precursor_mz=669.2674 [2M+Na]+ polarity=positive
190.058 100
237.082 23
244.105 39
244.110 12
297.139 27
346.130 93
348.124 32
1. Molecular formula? C16H22ClN3O2
2. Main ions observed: 190.058 C7H9N3NaO2+
3. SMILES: CC(=O)NCCNC(=O)N1CCC(c2ccc(Cl)cc2)CC1
4. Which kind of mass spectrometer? Bruker timsTOF Pro 2
5. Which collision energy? 60 eV
6. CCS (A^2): 253.9
